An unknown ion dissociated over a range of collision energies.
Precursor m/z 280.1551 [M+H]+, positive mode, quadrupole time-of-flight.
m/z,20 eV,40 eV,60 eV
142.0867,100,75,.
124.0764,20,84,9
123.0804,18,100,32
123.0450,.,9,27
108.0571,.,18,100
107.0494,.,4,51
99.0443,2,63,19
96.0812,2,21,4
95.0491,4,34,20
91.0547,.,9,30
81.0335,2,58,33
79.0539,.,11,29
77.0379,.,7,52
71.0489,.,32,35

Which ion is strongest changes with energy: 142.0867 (C7H12NO2+) at the low end, 108.0571 (C7H8O+) at the high end.
Label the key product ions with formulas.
142.0867 C7H12NO2+; 124.0764 C7H10NO+; 123.0804 C8H11O+; 123.0450 C7H7O2+; 108.0571 C7H8O+; 107.0494 C7H7O+; 99.0443 C5H7O2+; 96.0812 C6H10N+
Molecular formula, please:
C15H21NO4
Connectivity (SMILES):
CCc1ccc(C2COCCN2CC2CC2C(=O)O)o1
Structure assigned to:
rac-(1R,2R)-2-{[3-(5-ethylfuran-2-yl)morpholin-4-yl]methyl}cyclopropane-1-carboxylic acid
